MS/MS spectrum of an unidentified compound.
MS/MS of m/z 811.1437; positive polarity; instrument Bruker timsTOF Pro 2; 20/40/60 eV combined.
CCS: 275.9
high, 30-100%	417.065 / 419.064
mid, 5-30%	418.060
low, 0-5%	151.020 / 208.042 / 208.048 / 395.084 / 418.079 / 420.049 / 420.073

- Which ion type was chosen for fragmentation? [2M+Na]+
- State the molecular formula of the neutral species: C18H19ClN2O4S
- Moieties: amide, methoxy, benzene ring, thiophene, aryl chloride
- Output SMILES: COc1cc(NC(=O)CNC(=O)c2cc3c(s2)CCC3)c(OC)cc1Cl
